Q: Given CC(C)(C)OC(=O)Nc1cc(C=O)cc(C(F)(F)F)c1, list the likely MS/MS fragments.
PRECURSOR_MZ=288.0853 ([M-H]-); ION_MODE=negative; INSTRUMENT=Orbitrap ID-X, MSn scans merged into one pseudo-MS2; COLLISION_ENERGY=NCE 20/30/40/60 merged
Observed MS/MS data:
188.0327 (100.0%) C8H5F3NO-
186.0171 (61.6%) C8H3F3NO-
98.0036 (56.0%) C7N-
214.0117 (37.8%) C9H3F3NO2-
146.0048 (30.5%) C8HFNO-
166.0109 (26.7%) C8H2F2NO-
160.0379 (25.7%) C7H5F3N-
41.9983 (23.0%) CNO-
118.0099 (8.1%)
288.0842 (6.4%) C13H13F3NO3-
120.0256 (6.1%)
161.0219 (4.1%)
